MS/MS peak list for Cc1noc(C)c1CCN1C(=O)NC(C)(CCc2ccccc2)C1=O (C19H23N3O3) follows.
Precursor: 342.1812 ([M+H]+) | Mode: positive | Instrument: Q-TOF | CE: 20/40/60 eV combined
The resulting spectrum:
Large, above 30% of base peak: 91.055 [C7H7+], 342.182 [C19H24N3O3+] | Medium, 5-30%: 82.065 [C5H8N+], 124.076 [C7H10NO+], 131.086 [C10H11+], 148.112 [C10H14N+], 231.149 | Small, below 5%: 188.107 [C12H14NO+], 259.144, 300.172 [C17H22N3O2+]
CCS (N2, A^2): 171.4
